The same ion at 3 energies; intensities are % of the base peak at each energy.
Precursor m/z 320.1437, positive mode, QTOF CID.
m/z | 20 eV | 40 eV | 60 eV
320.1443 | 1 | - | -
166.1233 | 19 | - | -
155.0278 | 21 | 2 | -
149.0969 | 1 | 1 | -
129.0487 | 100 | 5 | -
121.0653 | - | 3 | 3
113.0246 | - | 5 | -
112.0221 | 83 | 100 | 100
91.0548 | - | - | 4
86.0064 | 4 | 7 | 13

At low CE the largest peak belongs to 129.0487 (C5H9N2S+); by high CE, 112.0221 (C5H6NS+) is largest.
adduct: [M+H]+
fragments: 166.1233 C10H16NO+, 155.0278 C6H7N2OS+, 129.0487 C5H9N2S+, 112.0221 C5H6NS+, 86.0064 C3H4NS+
formula: C16H21N3O2S
smiles: Cc1cccc(OCC(C)NC(=O)NC(C)c2nccs2)c1
